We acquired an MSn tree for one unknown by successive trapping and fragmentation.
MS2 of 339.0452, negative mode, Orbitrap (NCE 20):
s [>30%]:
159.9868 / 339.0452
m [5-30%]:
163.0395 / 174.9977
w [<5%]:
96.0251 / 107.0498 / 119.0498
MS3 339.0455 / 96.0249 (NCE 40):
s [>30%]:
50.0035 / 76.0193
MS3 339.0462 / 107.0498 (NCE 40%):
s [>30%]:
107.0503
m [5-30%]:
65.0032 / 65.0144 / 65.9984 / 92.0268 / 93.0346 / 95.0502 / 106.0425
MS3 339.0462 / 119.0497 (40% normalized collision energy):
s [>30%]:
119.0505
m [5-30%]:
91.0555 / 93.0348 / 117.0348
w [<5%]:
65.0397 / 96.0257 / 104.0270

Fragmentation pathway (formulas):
C14H12FN2O5S-, minus C9H9NO5S gives C5H3FN-
C14H12FN2O5S-, minus C7H5FN2O4S gives C7H7O-
C14H12FN2O5S-, minus C6H5FN2O4S gives C8H7O-
1. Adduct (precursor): [M-H]-
2. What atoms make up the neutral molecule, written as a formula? C14H13FN2O5S
3. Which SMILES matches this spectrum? O=C(O)C(Cc1ccc(O)cc1)NS(=O)(=O)c1cncc(F)c1
